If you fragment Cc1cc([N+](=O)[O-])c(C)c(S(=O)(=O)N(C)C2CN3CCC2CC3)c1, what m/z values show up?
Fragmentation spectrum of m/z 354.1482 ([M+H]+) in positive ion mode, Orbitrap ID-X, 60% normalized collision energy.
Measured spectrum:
high (> 30 %): 68.0492 / 84.0804 / 83.0726 / 70.0648 / 96.0804 / 125.1070 / 71.0726 / 110.0961
